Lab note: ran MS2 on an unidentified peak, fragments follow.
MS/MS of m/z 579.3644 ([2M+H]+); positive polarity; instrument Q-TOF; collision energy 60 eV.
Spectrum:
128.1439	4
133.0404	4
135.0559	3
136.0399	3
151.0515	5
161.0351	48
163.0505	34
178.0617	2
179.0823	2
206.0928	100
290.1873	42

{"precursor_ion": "C32H47N6O4+", "formula": "C16H23N3O2", "rdbe": "7", "name": "N-ethyl-N-(2-ethylbutyl)-3-methyl-[1,2]oxazolo[5,4-b]pyridine-5-carboxamide", "smiles": "CCC(CC)CN(CC)C(=O)c1cnc2onc(C)c2c1"}
